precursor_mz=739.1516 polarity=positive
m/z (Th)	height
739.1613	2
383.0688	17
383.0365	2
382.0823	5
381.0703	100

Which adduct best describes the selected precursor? [2M+Na]+
Neutral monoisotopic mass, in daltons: 358.0810
Suggest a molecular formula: C18H18N2O2S2
Q: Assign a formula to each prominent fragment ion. 381.0703 C18H18N2NaO2S2+
Instrument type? Bruker timsTOF Pro 2
Collision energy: 20 eV
CCS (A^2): 264.0
